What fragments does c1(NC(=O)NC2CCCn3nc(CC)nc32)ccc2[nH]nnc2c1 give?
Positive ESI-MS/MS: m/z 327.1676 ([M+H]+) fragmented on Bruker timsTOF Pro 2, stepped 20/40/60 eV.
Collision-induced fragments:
large [above 30% of base peak] at m/z 150.1036 [C8H12N3+] / 167.1300 [C8H15N4+] / 327.1681 [C15H19N8O+].
medium [5-30%] at m/z 193.1095 [C9H13N4O+].
small [below 5%] at m/z 83.0616 [C4H7N2+] / 107.0615 [C6H7N2+] / 80.0509 [C5H6N+].
